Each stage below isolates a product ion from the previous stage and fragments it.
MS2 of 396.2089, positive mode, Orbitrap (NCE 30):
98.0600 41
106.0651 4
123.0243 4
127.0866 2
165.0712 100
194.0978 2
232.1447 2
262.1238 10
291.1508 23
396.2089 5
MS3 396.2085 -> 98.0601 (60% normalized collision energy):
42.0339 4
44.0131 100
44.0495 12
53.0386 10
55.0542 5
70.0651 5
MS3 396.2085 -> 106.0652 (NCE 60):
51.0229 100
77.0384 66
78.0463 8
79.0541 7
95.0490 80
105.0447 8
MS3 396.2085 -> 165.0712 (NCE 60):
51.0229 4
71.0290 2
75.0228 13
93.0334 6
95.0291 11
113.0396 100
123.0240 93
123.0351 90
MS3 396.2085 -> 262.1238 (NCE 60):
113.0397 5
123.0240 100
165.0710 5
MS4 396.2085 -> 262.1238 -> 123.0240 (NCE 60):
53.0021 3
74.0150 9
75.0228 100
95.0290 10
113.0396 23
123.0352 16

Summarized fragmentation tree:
C23H27FN3O2+ -(C18H19FN2O)-> C5H8NO+
C23H27FN3O2+ -(C16H19FN2O2)-> C7H8N+
C23H27FN3O2+ -(C13H17N3O)-> C10H10FO+
C23H27FN3O2+ -(C8H10N2)-> C15H17FNO2+ -(C8H13NO)-> C7H4FO+
adduct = [M+H]+
formula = C23H26FN3O2
class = Carbonyl compounds
name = spiperone
smiles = C12(CCN(CCCC(=O)c3ccc(F)cc3)CC1)C(=O)NCN2c1ccccc1
